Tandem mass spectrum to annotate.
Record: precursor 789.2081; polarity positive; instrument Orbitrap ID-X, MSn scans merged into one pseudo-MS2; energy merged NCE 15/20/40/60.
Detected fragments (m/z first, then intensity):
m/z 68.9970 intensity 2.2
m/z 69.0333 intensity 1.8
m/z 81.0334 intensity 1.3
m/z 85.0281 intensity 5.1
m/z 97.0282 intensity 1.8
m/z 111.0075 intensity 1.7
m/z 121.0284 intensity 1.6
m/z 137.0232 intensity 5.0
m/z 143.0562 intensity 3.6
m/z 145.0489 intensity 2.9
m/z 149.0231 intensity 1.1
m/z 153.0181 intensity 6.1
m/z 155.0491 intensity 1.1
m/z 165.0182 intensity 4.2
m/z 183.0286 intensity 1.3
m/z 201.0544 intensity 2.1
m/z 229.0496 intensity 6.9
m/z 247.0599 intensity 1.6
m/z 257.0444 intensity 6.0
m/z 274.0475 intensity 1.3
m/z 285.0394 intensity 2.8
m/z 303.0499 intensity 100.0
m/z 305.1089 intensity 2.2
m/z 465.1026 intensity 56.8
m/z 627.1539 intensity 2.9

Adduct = [M+H]+
Precursor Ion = C33H41O22+
Diagnostic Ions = 153.0181 = flavonoid A-ring RDA ion (1,3A+)
Formula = C33H40O22
Rdbe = 14
Groups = phenol, alcohol, glycoside, benzene ring
Smiles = O=c1c(OC2OC(CO)C(O)C(O)C2O)c(-c2ccc(O)c(O)c2)oc2cc(OC3OC(COC4OC(CO)C(O)C(O)C4O)C(O)C(O)C3O)cc(O)c12
Name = Quercetin 3-O-beta-D-glucose-7-O-beta-D-gentiobioside
Reported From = Gleditsia triacanthos
